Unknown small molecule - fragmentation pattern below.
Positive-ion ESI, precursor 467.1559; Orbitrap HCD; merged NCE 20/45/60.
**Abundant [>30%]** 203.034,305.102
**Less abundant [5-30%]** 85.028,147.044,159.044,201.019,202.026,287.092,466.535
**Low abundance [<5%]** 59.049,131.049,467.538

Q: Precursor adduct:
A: [M+H]+
Q: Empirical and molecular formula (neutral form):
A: C22H26O11
Q: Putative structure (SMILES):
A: c1cc(=O)oc2cc3occc3c(OCC(O)C(C)(C)OC3OC(CO)C(O)C(O)C3O)c12
